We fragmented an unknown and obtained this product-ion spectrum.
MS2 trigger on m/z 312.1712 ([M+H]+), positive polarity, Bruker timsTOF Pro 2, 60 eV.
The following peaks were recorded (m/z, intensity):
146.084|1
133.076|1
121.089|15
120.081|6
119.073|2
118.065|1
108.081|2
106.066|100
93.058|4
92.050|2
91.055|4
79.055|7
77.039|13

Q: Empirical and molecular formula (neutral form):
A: C18H21N3O2
Q: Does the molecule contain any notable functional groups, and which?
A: aniline nitrogen; carbamate; benzene ring; pyridine
Q: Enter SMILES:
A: CCc1ccc(CNc2cccc(N3CCOC3=O)c2C)cn1
Q: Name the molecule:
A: 3-(3-{[(6-ethylpyridin-3-yl)methyl]amino}-2-methylphenyl)-1,3-oxazolidin-2-one
